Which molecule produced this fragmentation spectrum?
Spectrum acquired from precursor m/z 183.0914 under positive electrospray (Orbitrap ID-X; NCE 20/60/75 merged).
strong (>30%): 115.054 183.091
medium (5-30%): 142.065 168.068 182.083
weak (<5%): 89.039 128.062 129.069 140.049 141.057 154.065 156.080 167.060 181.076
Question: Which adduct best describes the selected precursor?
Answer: [M+H]+
Question: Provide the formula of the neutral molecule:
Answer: C12H10N2
Question: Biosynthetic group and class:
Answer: Alkaloids; Tryptophan alkaloids; Carboline alkaloids
Question: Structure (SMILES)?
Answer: Cc1nccc2c1[nH]c1ccccc12
Question: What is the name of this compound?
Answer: Harman
